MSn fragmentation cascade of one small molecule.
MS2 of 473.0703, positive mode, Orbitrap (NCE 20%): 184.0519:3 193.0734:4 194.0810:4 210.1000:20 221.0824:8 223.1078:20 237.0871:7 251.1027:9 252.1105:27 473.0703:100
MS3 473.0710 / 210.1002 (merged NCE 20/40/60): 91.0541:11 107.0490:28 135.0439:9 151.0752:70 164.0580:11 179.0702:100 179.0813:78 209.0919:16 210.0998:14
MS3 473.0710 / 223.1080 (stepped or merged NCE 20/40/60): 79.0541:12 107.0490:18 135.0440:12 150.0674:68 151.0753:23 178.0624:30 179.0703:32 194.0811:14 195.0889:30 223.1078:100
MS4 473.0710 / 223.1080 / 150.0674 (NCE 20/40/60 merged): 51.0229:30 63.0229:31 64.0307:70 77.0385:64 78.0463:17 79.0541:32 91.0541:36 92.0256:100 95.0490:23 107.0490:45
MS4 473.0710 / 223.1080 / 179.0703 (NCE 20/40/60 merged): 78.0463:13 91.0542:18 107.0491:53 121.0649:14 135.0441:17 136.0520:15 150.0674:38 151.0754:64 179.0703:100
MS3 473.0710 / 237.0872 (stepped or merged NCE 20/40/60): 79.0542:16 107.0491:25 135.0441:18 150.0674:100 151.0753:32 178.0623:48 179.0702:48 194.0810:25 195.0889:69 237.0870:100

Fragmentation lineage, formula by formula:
C22H22BrN2O5+, minus C12H8BrO2 gives C10H14N2O3+
C22H22BrN2O5+, minus C11H7BrO2 gives C11H15N2O3+, minus C2H5N2O gives C9H10O2+
C22H22BrN2O5+, minus C11H7BrO2 gives C11H15N2O3+, minus CH4N2 gives C10H11O3+
C22H22BrN2O5+, minus C11H9BrO gives C11H13N2O4+
Adduct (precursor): [M+H]+. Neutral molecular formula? C22H21BrN2O5. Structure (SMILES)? COc1cc(OC)c(OC)cc1C=NNC(=O)COc1ccc2ccccc2c1Br.
